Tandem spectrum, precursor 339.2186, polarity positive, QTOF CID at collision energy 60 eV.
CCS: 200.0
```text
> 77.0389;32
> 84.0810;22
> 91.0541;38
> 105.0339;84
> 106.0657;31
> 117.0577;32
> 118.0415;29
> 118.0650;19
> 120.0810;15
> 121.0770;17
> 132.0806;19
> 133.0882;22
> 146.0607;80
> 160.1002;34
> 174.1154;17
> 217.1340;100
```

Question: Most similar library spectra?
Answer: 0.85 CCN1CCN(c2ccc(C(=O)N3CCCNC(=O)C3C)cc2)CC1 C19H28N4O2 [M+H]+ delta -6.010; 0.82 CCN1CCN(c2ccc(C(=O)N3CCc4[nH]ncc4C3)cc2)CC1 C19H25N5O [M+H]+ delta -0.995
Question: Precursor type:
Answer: [M+H]+
Question: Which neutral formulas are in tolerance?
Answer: C20H26N4O (+2.0 ppm), C18H31N2O2P (-2.9 ppm), C19H30O5 (+5.9 ppm); 25 CHNOPSFCl formulas within 10 ppm
Question: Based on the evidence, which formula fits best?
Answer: C20H26N4O
Question: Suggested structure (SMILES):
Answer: c1cc(N2CCN(CC)CC2)ccc1C(=O)NC(C)c1ccncc1
